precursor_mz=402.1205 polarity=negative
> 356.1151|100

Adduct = [M+HCOO]-
Formula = C20H15N5O2
Smiles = C#CCNC(=O)c1cc(-c2cccnc2)nc2c1cnn2Cc1ccco1
Instrument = Orbitrap ID-X
Collision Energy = NCE 20%
